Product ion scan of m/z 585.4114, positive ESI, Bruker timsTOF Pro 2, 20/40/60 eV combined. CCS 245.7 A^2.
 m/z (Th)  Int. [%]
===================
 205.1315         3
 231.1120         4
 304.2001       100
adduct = [2M+Na]+
formula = C15H27N3O2
fragments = 304.2001 C15H27N3NaO2+; 231.1120 C13H15N2O2+
groups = amide, urea, pyrrolidine
smiles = C1C(NC(=O)NCC(C)C)CCC1C(=O)N1CCCC1
